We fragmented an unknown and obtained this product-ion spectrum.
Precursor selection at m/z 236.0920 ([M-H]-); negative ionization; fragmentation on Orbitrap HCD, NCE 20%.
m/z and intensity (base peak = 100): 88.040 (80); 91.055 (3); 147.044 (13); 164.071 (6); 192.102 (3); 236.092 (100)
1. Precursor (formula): C12H14NO4-
2. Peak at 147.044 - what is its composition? C9H7O2-
3. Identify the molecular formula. C12H15NO4
4. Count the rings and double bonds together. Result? 6
5. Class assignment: Organic acids and derivatives > Carboxylic acids and derivatives
6. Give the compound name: N-lactoyl-phenylalanine
7. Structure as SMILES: CC(O)C(=O)NC(Cc1ccccc1)C(=O)O
8. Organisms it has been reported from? Mus musculus, Homo sapiens, Equus ferus, among others
